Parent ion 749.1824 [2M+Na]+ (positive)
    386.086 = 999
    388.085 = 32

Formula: C18H21NO3S2
Instrument: Bruker timsTOF Pro 2
Collision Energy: 40 eV
Ccs: 274.3
